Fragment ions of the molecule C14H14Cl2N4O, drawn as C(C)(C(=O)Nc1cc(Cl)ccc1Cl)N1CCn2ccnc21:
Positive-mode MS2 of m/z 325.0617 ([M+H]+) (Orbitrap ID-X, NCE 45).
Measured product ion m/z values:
109.0635 15 C5H7N3+
110.0713 100 C5H8N3+
122.0714 2 C6H8N3+
136.0870 28 C7H10N3+
181.0290 3
188.0030 12 C8H8Cl2N+
325.0620 6 C14H15Cl2N4O+
